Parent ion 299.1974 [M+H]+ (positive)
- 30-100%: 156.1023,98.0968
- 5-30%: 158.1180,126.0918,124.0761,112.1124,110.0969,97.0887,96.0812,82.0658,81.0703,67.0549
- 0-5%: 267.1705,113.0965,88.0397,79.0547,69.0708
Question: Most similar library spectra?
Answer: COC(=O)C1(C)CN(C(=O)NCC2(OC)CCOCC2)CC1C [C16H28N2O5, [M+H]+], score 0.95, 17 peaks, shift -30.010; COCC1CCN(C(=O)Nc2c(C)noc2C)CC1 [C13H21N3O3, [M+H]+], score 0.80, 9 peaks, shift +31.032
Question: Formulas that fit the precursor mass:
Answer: C18H25F3 (-2.4 ppm), C15H26N2O4 (+2.9 ppm), C16H27FN2S (+7.5 ppm); 16 CHNOPSFCl formulas within 10 ppm
Question: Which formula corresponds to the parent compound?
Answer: C15H26N2O4
Question: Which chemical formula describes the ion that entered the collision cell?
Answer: C15H27N2O4+
Question: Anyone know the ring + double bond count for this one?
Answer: 4
Question: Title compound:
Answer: methyl (3S,4S)-1-[(1-cyclopropyl-2-methoxyethyl)carbamoyl]-3,4-dimethylpyrrolidine-3-carboxylate
Question: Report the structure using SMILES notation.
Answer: COCC(NC(=O)N1CC(C)C(C)(C(=O)OC)C1)C1CC1
Question: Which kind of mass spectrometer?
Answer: Bruker timsTOF Pro 2
Question: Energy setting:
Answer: 40 eV
Question: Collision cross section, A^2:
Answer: 173.2
